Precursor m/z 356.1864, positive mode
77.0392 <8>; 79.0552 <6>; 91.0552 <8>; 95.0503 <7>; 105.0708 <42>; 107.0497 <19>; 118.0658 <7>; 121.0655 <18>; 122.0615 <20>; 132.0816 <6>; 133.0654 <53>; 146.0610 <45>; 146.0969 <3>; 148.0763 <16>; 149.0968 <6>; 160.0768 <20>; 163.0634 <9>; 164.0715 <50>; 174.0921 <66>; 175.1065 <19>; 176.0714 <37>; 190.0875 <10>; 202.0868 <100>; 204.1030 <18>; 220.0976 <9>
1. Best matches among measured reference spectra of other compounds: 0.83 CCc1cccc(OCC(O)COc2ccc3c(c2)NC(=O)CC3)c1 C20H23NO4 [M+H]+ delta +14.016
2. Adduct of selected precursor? [M+H]+
3. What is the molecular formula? C21H25NO4
4. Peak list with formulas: 202.0868 C12H12NO2+; 174.0921 C11H12NO+; 133.0654 C9H9O+
5. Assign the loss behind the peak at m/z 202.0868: C9H14O2
6. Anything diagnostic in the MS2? 107.0497 = hydroxybenzyl
7. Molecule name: 7-{2-hydroxy-3-[2-(propan-2-yl)phenoxy]propoxy}-1,2,3,4-tetrahydroquinolin-2-one
8. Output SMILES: CC(C)c1ccccc1OCC(O)COc1ccc2c(c1)NC(=O)CC2
9. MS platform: Bruker timsTOF Pro 2
10. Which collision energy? 40 eV
11. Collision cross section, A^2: 180.2
